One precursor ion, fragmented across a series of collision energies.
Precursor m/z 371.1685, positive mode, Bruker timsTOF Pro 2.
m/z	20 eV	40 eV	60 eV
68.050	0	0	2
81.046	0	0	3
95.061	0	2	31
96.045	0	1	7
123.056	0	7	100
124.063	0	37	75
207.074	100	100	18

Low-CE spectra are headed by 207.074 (C8H10F3N2O+); high-CE spectra are headed by 123.056 (C6H7N2O+).
Adduct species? [M+H]+
Write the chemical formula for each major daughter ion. 207.074 C8H10F3N2O+; 124.063 C6H8N2O+; 123.056 C6H7N2O+; 95.061 C5H7N2+
Which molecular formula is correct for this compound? C17H21F3N4O2
Annotated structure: Cn1nc(C)c(CN2CCC(Oc3cccnc3)C2)c1OCC(F)(F)F
